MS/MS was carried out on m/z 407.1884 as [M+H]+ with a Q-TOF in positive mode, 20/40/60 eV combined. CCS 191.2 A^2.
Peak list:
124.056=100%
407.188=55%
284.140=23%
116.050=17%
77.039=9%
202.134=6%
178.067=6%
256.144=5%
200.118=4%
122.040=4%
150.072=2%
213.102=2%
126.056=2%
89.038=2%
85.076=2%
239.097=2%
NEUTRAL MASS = 406.1805
FRAGMENTS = 284.140 C16H18N3O2+; 124.056 C7H7FN+; 116.050 C8H6N+
DIAGNOSTIC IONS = 77.039 = phenyl
FORMULA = C23H23FN4O2
RDBE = 14
GROUPS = amide; lactam; tertiary amine; nitrile; benzene ring; piperazine; aryl fluoride
SMILES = N#Cc1ccc(CN2CCN(C(=O)C3CC(=O)N(c4ccccc4F)C3)CC2)cc1
